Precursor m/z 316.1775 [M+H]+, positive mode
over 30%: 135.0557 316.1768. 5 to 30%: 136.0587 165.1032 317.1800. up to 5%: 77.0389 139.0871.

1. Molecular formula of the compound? C16H21N5O2
2. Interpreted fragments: 165.1032 C9H13N2O+, 135.0557 C7H7N2O+, 77.0389 C6H5+
3. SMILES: Cc1nnc(C2CCCN(C(=O)c3cc4n(n3)CCC4)C2C)o1
4. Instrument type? Bruker timsTOF Pro 2
5. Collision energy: 20/40/60 eV combined
6. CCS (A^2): 176.2
